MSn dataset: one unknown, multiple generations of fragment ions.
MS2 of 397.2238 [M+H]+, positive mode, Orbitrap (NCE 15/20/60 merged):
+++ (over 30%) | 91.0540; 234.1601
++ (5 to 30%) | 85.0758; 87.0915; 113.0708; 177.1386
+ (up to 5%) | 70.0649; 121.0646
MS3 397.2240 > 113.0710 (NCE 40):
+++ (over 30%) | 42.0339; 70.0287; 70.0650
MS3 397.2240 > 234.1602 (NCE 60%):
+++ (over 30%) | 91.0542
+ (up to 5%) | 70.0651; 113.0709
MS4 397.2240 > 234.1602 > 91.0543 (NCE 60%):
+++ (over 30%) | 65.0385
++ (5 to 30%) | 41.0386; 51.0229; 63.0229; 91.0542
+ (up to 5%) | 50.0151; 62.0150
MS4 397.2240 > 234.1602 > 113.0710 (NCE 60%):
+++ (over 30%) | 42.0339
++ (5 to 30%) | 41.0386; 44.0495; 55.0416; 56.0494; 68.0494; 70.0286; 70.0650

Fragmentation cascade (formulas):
C22H29N4O3+ -(C17H20N2O2)-> C5H9N2O+
C22H29N4O3+ -(C9H9NO2)-> C13H20N3O+ -(C6H13N3O)-> C7H7+
C22H29N4O3+ -(C9H9NO2)-> C13H20N3O+ -(C8H11N)-> C5H9N2O+
Formula	C22H28N4O3
Smiles	COc1cccc(CNC(=O)N2CCN(C(=O)N(C)Cc3ccccc3)CC2)c1
